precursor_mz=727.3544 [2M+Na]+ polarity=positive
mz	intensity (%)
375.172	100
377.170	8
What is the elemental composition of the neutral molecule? C18H28N2O3S. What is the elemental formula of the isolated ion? C36H56N4NaO6S2+. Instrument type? Bruker timsTOF Pro 2. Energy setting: 40 eV. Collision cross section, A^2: 269.7.
